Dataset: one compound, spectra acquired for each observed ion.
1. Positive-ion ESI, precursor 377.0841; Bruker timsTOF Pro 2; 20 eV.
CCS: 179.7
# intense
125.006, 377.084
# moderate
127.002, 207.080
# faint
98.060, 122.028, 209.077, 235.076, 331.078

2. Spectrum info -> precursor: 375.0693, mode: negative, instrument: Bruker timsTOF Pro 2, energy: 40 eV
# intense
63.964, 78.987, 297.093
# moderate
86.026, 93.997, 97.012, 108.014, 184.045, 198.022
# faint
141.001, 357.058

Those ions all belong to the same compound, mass 376.0768 from 377.0841 as [M+H]+, 376.0766 from 375.0693 as [M-H]-.
- Candidate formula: C14H20N2O6S2
- Peak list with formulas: from the [M+H]+ precursor, 207.080 C7H15N2O3S+, 125.006 C6H5OS+
- 2D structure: Cc1ccc(C(=O)N2CCOC(CN(CC(=O)O)S(C)(=O)=O)C2)s1
